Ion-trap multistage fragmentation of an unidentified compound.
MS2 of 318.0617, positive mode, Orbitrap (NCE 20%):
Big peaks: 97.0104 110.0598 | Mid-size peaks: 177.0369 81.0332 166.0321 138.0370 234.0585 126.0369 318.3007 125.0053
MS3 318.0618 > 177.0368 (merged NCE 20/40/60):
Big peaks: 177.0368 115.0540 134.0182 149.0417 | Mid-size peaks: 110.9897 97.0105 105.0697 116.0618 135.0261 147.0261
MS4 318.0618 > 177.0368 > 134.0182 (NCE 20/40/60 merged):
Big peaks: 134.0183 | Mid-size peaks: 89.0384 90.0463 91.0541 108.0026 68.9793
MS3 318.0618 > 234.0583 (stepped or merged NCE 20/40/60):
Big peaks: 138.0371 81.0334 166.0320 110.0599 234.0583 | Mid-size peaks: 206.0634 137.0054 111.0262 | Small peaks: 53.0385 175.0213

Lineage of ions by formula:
C16H16NO2S2+ -(C6H7NOS)-> C10H9OS+ -(C2H3O)-> C8H6S+
C16H16NO2S2+ -(C4H4S)-> C12H12NO2S+
What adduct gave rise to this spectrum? [M+H]+. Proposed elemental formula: C16H15NO2S2. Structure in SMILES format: O=C(Cc1cccs1)N(Cc1ccoc1)Cc1cccs1.
